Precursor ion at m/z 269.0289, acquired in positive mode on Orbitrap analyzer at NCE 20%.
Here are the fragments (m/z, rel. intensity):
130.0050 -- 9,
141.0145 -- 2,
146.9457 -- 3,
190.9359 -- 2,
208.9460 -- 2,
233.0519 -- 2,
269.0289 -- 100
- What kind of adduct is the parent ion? [M+H]+
- Neutral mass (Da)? 268.0215
- Which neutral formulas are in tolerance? C9H10F2O5S (-0.3 ppm), C12H7ClF2N2O (+0.5 ppm), C7H5ClN8O2 (-2.9 ppm), C12H12O3S2 (-4.3 ppm), C6H11F3O6S (-4.6 ppm); 21 CHNOPSFCl formulas within 5 ppm
- Give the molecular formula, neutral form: C12H7ClF2N2O
- Proposed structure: O=C(Nc1ccc(Cl)nc1)c1ccc(F)c(F)c1
